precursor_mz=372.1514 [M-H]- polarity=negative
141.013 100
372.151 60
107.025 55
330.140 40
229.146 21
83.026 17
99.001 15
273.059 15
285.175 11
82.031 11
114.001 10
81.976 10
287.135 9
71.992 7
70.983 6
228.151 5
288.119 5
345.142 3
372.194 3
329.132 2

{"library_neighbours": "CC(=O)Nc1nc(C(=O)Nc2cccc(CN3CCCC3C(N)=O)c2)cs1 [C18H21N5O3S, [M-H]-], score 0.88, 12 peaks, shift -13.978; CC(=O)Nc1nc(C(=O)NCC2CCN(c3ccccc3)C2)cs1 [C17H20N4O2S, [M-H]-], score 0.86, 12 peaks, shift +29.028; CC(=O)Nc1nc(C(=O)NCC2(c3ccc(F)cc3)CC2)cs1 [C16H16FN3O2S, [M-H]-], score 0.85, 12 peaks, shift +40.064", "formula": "C18H23N5O2S", "fragments": "330.140 C16H20N5OS-, 141.013 C5H5N2OS-, 99.001 C3H3N2S-", "smiles": "CC(=O)Nc1nc(C(=O)Nc2cccc(CN3CCN(C)CC3)c2)cs1", "instrument": "Bruker timsTOF Pro 2", "collision_energy": "40 eV", "ccs": "205.1"}
